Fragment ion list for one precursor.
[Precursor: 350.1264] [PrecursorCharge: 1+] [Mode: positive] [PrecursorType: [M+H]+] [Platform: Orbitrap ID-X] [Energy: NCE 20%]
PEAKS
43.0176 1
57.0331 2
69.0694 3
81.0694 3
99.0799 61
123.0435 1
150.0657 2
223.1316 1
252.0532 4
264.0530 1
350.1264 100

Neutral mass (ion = [M+H]+): 350.1264 - 1.0073 = 349.1191 Da.
34 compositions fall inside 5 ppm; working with C17H20ClN3O3 (-0.6 ppm; RDBE 9).
Fragments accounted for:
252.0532 C11H11ClN3O2+, loss of C6H10O
99.0799 C6H11O+, loss of C11H10ClN3O2
81.0694 C6H9+, loss of C11H12ClN3O3
69.0694 C5H9+, loss of C12H12ClN3O3
Explained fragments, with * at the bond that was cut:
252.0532 *n1cc(NC(=O)COc2ccc(Cl)cc2)cn1
99.0799 *CC1CCOCC1
So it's C1COCCC1Cn1cc(NC(=O)COc2ccc(Cl)cc2)cn1, which fits C17H20ClN3O3.
